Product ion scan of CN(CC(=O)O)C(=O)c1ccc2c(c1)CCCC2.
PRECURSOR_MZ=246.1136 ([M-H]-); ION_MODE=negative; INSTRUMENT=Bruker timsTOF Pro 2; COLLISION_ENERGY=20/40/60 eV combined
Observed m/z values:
mz_array = np.array([131.0860, 185.0848, 196.0761, 200.1079, 202.1237, 246.1126])
intensity_array = np.array([11, 12, 2, 100, 5, 32])
Collision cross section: 178.8
